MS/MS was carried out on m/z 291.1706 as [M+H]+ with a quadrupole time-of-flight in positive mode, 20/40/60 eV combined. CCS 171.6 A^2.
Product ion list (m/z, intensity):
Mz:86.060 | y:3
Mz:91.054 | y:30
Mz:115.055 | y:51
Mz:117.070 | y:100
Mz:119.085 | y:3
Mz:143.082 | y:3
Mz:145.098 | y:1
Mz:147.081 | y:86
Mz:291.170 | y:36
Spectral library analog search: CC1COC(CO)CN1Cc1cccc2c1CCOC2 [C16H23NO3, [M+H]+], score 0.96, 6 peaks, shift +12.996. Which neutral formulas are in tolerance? C16H22N2O3 (+1.0 ppm), C11H23ClN6O (+3.9 ppm), C14H19FN6 (-7.6 ppm), C16H22F4 (-8.4 ppm); 14 CHNOPSFCl formulas within 10 ppm. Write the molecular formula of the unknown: C16H22N2O3. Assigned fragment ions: 147.081 C10H11O+; 117.070 C9H9+; 115.055 C9H7+. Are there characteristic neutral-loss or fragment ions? 91.054 = benzyl/tropylium. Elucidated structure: CNC(=O)C1CN(Cc2cccc3c2CCOC3)CCO1.
